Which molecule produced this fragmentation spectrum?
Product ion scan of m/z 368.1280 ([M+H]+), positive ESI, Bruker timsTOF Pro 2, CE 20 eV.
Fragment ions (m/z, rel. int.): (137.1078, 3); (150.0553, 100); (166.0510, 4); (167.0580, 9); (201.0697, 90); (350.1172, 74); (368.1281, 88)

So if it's [M+H]+, the molecule itself is 368.1280 - 1.0073 = 367.1207 Da.
101 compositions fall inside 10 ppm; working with C16H21N3O5S (+1.4 ppm; RDBE 8).
Working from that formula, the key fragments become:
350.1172 C16H20N3O4S+, loss of water (H2O)
167.0580 C8H9NO3+, loss of C8H13N2O2S
166.0510 C8H8NO3+, loss of C8H14N2O2S
150.0553 C8H8NO2+, loss of C8H14N2O3S
137.1078 C8H13N2+, loss of C8H9NO5S
Here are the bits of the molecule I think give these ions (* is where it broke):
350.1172 *C(=O)c1ccc(OC)c(NS(=O)(=O)c2c(CC)nn(C)c2CC)c1
167.0580 *Nc1cc(C(=O)O)ccc1OC
166.0510 *Nc1cc(C(=O)O)ccc1OC
150.0553 *Nc1cc(C(*)=O)ccc1OC
Identified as 3-(3,5-diethyl-1-methyl-1H-pyrazole-4-sulfonamido)-4-methoxybenzoic acid (C16H21N3O5S); SMILES: O=S(=O)(Nc1cc(C(=O)O)ccc1OC)c1c(CC)nn(C)c1CC
